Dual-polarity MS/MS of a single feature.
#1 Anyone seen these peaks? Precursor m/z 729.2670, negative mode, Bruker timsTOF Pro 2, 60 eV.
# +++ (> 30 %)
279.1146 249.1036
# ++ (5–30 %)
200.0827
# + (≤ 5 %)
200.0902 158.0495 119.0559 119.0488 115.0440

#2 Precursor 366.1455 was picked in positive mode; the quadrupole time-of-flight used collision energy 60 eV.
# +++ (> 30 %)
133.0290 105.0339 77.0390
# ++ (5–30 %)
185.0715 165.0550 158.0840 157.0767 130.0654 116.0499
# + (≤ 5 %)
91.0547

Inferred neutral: 365.1371 from 729.2670 as [2M-H]-; 365.1382 from 366.1455 as [M+H]+
Which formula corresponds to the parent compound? C20H19N3O4
Give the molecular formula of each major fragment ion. from the [2M-H]- precursor, 200.0827 C11H10N3O-
Suggested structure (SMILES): C(NC(=O)c1ccc(-n2nccc2C)cc1)c1ccc(OC)c(C(=O)O)c1
